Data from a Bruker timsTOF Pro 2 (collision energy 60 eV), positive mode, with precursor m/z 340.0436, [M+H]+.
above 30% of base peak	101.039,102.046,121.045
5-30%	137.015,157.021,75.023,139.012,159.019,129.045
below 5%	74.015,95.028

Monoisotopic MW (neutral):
339.0357
Suggest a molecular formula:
C13H11ClFN5OS
Connectivity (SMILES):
Fc1cccc(Cl)c1CCSc1nnc(Cn2cncn2)o1
